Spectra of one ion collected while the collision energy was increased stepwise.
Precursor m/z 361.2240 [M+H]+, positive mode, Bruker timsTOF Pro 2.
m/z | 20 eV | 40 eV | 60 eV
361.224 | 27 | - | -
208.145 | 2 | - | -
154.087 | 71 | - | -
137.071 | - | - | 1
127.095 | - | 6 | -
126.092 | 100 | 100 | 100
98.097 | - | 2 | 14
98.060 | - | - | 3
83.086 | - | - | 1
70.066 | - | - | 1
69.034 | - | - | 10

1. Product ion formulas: 154.087 C8H12NO2+; 126.092 C7H12NO+; 98.097 C6H12N+; 69.034 C4H5O+
2. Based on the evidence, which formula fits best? C19H28N4O3
3. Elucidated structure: CCOc1cccc(N2CCN(C(=O)C(CC)N3CCCC3=O)CC2)n1
